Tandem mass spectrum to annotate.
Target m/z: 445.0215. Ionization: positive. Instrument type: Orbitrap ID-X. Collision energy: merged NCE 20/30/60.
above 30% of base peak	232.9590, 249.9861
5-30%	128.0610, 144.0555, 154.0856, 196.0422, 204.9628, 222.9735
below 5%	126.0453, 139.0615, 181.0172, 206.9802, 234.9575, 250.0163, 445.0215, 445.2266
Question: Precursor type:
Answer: [M+H]+
Question: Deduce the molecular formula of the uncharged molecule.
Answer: C20H17BrN2O3S
Question: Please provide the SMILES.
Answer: COc1ccc(NC(=S)NC(=O)c2cccc3c(Br)cccc23)c(OC)c1
Question: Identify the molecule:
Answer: 5-bromo-N-[(2,4-dimethoxyphenyl)carbamothioyl]naphthalene-1-carboxamide
